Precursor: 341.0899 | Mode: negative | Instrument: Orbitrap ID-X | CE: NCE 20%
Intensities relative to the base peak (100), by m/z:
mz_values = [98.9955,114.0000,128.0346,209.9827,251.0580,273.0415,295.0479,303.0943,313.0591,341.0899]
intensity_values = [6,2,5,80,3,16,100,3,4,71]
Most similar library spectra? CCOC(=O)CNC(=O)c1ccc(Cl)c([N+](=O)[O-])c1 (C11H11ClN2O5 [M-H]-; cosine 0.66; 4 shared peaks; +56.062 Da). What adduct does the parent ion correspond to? [M-H]-. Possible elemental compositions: C9H20ClN6O4P (-0.1 ppm), C9H11F5N8O (-1.2 ppm), C15H19ClN2O5 (-3.1 ppm), C11H15ClF4N6 (-3.2 ppm), C16H22O4S2 (+3.6 ppm); 41 CHNOPSFCl formulas within 5 ppm. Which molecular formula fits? C15H19ClN2O5. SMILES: CCOC(=O)CNC(=O)c1cnc(OC2CCOCC2)c(Cl)c1.
